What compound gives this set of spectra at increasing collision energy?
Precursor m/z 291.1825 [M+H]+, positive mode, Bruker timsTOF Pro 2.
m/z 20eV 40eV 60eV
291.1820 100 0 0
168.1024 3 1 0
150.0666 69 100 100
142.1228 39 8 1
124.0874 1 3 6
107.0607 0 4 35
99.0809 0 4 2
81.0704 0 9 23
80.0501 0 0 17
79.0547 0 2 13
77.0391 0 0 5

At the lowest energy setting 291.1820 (C15H23N4O2+) is the base peak; at the highest, 150.0666 (C7H8N3O+) is.
formula	C15H22N4O2
smiles	Cc1cc(NC(=O)N2CCOC3(CCCC3)C2)nnc1C
